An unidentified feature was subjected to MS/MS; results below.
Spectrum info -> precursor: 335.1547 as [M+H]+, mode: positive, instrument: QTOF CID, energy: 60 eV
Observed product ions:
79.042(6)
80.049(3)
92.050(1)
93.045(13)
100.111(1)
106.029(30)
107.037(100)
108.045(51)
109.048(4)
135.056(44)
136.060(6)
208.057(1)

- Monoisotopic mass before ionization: 334.1463
- The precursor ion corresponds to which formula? C16H23N4O2S+
- Base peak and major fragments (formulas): 108.045 C6H6NO+; 79.042 C5H5N+
- Looking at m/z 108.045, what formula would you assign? C6H6NO+
- Which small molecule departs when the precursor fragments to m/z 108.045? C10H17N3OS
- Which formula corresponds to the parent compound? C16H22N4O2S
- Unsaturation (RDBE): 8
- Groups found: amide; thioether; piperidine; furan
- Report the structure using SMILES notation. Cc1occc1-c1nnc(SCC(=O)N2CCC(C)CC2)n1C
